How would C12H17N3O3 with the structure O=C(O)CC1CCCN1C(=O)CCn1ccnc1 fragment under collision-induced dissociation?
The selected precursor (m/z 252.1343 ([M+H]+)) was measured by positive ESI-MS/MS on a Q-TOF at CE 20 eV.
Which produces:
picco 114.055 int. 8 (C5H8NO2+)
picco 141.066 int. 9
picco 184.098 int. 100 (C9H14NO3+)
picco 252.135 int. 75 (C12H18N3O3+)
